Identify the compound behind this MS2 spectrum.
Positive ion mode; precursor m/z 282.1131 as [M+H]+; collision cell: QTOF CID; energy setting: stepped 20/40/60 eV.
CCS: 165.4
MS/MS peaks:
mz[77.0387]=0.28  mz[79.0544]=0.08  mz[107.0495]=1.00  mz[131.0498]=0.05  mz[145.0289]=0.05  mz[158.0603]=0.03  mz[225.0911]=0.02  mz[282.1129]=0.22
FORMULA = C17H15NO3
SMILES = CN(Cc1cccc(O)c1)C(=O)c1cc2ccccc2o1
